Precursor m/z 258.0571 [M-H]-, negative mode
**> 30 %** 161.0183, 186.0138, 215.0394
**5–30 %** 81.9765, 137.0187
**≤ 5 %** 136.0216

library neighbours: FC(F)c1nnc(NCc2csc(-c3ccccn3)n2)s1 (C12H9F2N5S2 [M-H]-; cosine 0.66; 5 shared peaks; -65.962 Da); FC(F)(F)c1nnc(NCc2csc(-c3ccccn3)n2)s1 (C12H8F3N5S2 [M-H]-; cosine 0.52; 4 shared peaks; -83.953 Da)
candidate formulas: C10H9N7S (+1.4 ppm), C8H11FN5O2P (+3.6 ppm), C11H11F2NO4 (-4.8 ppm), C7H7F2N7O2 (+5.6 ppm), C12H7F2N5 (-9.9 ppm); 31 CHNOPSFCl formulas within 10 ppm
formula: C10H9N7S
smiles: c1ccc(-c2nc(CNc3nnn[nH]3)cs2)nc1
instrument: Bruker timsTOF Pro 2
collision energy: 40 eV
ccs: 165.3
